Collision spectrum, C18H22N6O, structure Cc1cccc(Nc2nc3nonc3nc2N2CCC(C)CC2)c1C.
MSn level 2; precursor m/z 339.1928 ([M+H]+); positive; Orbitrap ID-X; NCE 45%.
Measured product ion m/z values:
strong (>30%): 98.096
medium (5-30%): 339.193 125.107 141.102 242.104 56.049 252.124 55.054 227.080 171.091 307.167 172.087 150.102 208.119 238.109 199.098
